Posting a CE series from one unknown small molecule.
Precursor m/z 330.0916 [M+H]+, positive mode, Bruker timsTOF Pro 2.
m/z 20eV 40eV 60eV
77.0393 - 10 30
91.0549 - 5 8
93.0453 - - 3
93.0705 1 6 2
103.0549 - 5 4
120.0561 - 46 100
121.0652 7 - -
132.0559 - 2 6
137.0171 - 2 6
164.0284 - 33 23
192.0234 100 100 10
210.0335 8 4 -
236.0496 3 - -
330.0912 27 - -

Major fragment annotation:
192.0234 C8H6N3OS+; 164.0284 C7H6N3S+; 77.0393 C6H5+
Give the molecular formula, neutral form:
C16H15N3O3S
What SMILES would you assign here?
Cn1cc(-c2nc(C(=O)OCCOc3ccccc3)cs2)cn1
Title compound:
2-phenoxyethyl 2-(1-methyl-1H-pyrazol-4-yl)-1,3-thiazole-4-carboxylate
